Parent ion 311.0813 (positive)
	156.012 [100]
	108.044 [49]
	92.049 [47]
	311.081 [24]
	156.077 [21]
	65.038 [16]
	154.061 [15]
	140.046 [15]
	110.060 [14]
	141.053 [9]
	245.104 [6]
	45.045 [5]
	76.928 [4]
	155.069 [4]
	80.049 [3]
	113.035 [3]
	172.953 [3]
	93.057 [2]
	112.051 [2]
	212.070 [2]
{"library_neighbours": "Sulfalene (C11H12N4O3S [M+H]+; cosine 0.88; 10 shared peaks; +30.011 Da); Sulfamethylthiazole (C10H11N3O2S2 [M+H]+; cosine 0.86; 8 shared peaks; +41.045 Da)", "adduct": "[M+H]+", "candidate_formulas": "C10H8F2N8O2 (+0.6 ppm), C11H12FN6O2P (-1.0 ppm), C12H14N4O4S (+1.4 ppm), C9H12F2N4O6 (+4.9 ppm); 34 CHNOPSFCl formulas within 5 ppm", "formula": "C12H14N4O4S", "name": "Sulfadoxine", "smiles": "c1(N)ccc(S(=O)(=O)Nc2ncnc(OC)c2OC)cc1", "instrument": "Orbitrap ID-X", "collision_energy": "NCE 20/30/60 merged"}
